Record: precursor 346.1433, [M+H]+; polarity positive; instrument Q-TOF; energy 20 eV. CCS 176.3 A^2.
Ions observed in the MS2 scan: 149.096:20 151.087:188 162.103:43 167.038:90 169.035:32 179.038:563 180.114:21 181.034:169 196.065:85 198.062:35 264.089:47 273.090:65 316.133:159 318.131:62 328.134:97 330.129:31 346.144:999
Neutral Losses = H2O (water) to 328.134; CH2O (formaldehyde) to 316.133
Formula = C17H20ClN5O
Smiles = Cn1nccc1C1OCCC1NCc1nc2cc(Cl)ccc2n1C
